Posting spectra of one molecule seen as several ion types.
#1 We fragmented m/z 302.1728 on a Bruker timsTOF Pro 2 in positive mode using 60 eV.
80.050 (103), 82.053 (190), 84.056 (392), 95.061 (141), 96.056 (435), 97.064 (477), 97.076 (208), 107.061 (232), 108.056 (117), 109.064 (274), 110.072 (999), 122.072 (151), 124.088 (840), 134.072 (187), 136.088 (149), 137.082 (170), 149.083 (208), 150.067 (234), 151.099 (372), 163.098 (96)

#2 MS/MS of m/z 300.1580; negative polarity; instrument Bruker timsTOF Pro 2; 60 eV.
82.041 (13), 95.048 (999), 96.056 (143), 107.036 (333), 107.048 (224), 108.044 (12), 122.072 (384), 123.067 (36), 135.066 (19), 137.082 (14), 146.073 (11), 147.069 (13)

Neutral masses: 301.1655 from 302.1728 as [M+H]+; 301.1653 from 300.1580 as [M-H]-.
Which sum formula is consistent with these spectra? C14H19N7O. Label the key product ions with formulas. from the [M-H]- precursor, 123.067 C5H7N4-; 122.072 C6H8N3-; 107.036 C4H3N4-; 96.056 C4H6N3-. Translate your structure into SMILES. n1cc(NC(=O)C2Cn3c(C)nnc3CN2C)cnc1CC.
